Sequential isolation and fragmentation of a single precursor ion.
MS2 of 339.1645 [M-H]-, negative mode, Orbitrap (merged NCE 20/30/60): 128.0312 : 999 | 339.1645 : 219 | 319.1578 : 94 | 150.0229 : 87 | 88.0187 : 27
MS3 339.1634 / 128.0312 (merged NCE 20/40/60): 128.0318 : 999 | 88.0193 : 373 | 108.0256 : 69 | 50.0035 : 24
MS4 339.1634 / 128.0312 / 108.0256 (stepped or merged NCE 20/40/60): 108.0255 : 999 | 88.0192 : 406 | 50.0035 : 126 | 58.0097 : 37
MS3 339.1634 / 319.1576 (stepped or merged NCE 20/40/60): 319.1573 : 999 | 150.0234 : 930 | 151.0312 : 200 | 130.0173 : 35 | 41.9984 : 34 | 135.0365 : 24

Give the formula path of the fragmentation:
C16H21F2N4O2-, minus C10H17N3O2 gives C6H4F2N-, minus FH gives C6H3FN-
C16H21F2N4O2-, minus FH gives C16H20FN4O2-
Formula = C16H22F2N4O2
Smiles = CN(C)C(=O)N1CCC(CNC(=O)Nc2c(F)cccc2F)CC1
